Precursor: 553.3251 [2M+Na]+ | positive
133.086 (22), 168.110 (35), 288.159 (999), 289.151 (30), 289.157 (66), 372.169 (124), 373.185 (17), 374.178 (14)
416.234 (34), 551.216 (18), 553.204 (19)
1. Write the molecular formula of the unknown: C15H23NO3
2. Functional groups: carboxylic acid, amide
3. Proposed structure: CC(C)=CC1C(C(=O)NC2CC(C(=O)O)C2)C1(C)C
4. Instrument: Bruker timsTOF Pro 2
5. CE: stepped 20/40/60 eV
6. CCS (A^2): 236.7
